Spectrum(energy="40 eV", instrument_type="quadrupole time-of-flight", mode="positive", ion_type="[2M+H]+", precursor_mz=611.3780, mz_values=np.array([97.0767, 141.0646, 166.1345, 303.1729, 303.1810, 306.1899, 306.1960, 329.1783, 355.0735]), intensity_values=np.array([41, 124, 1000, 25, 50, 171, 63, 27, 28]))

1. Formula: C15H23N5O2
2. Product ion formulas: 166.1345 C9H16N3+, 141.0646 C6H9N2O2+, 97.0767 C5H9N2+
3. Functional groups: amide, urea, piperidine, pyrazole
4. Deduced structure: Cc1cc(C2CCCN(C(=O)CN3CCCNC3=O)C2)[nH]n1
